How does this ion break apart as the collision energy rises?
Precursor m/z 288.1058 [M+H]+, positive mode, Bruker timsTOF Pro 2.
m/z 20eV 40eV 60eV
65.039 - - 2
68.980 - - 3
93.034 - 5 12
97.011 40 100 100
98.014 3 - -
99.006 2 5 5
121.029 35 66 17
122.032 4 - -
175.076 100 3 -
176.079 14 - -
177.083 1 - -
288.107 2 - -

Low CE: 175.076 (C11H11O2+) most intense. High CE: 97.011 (C5H5S+) most intense.
1. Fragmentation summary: 175.076 C11H11O2+, 121.029 C7H5O2+, 97.011 C5H5S+, 93.034 C6H5O+
2. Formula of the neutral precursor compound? C16H17NO2S
3. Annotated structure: O=C(NCc1cccs1)c1ccc(OCC2CC2)cc1
